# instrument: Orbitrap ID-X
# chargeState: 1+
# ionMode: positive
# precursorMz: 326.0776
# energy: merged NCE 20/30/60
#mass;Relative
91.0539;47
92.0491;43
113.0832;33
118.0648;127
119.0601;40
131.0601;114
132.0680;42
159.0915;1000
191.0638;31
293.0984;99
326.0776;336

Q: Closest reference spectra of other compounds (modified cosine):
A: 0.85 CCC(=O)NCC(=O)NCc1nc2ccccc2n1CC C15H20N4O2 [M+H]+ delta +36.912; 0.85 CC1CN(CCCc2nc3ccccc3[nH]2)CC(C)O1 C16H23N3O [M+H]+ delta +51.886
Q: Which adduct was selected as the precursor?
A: [M+H]+
Q: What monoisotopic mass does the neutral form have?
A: 325.0707
Q: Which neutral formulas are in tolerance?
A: C8H19Cl2F2N5S (-0.9 ppm), C17H15N3S2 (-1.3 ppm), C10H17Cl2N5O3 (-1.6 ppm), C9H8F5N7O (-2.2 ppm), C19H16ClNS (+3.5 ppm); 35 CHNOPSFCl formulas within 5 ppm
Q: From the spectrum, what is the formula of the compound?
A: C17H15N3S2
Q: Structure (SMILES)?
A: s1c(SCc2nc3ccccc3n2CC)nc2ccccc12
